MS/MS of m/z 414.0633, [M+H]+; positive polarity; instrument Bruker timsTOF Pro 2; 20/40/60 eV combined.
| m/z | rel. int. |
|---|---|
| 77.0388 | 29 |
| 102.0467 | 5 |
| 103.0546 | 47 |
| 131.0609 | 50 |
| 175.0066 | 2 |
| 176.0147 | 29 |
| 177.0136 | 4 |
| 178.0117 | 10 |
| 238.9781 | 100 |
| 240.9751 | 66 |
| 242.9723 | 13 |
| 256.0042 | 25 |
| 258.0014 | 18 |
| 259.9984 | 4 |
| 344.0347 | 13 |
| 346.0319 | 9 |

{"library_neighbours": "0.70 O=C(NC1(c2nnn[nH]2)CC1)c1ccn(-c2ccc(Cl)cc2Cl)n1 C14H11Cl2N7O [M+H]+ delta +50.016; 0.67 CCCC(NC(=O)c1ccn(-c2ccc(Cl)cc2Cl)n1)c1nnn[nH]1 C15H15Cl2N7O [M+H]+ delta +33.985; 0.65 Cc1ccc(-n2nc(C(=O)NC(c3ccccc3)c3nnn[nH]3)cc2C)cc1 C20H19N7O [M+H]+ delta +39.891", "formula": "C18H13Cl2N7O", "smiles": "O=C(NC(c1ccccc1)c1nn[nH]n1)c1ccn(-c2ccc(Cl)cc2Cl)n1", "name": "1-(2,4-dichlorophenyl)-N-[phenyl(1H-1,2,3,4-tetrazol-5-yl)methyl]-1H-pyrazole-3-carboxamide"}
